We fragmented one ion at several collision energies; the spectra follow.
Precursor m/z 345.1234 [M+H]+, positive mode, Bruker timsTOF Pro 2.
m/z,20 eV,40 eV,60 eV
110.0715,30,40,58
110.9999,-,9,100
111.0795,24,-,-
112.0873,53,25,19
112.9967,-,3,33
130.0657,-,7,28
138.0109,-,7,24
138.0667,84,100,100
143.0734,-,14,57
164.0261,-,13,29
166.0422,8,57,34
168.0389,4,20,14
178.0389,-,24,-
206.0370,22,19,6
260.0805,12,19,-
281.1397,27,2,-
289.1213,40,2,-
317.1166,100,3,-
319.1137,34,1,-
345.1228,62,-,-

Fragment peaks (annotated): 178.0389 C11H4N3+; 138.0667 C6H8N3O+; 112.0873 C5H10N3+; 110.9999 C6H4Cl+; 110.0715 C5H8N3+
Anyone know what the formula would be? C16H17ClN6O
What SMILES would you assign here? CCc1c(C(=O)Nc2cc(C)nn2C)nnn1-c1cccc(Cl)c1
